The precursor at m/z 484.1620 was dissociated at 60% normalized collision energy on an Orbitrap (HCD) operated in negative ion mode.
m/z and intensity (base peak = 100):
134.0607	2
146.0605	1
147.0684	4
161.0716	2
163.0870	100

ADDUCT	[M+Cl]-
FORMULA	C23H26F3N3O3
SMILES	O=C(NCc1cc2c([nH]c1=O)CCC2)NC(c1cccc(C(F)(F)F)c1)C1CCOCC1
